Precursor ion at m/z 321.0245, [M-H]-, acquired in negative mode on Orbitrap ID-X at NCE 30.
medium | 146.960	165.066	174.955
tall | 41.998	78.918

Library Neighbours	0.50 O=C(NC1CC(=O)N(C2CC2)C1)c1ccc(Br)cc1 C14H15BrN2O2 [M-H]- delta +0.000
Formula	C14H15BrN2O2
Fragments	41.998 CNO-
Rdbe	8
Smiles	Cn1cccc1C(O)CNC(=O)c1ccccc1Br
